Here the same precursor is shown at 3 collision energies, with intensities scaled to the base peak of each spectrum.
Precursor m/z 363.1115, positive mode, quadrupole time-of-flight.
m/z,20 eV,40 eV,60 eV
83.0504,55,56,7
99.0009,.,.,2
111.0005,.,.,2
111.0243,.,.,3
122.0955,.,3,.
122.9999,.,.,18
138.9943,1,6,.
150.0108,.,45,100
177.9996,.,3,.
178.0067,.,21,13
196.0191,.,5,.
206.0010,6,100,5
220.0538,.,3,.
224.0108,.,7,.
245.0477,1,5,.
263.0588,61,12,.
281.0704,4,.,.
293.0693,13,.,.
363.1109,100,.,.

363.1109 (C18H20ClN2O4+) is most intense at low collision energy but is overtaken by 150.0108 (C8H5ClN+) at high collision energy.
{"adduct": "[M+H]+", "fragments": "293.0693 C14H14ClN2O3+; 263.0588 C13H12ClN2O2+; 206.0010 C10H5ClNO2+; 178.0067 C9H5ClNO+; 150.0108 C8H5ClN+; 83.0504 C5H7O+", "formula": "C18H19ClN2O4", "smiles": "c1cccc(-c2nc(C(=O)N3CC(C)OC4(CCOC4)C3)co2)c1Cl"}
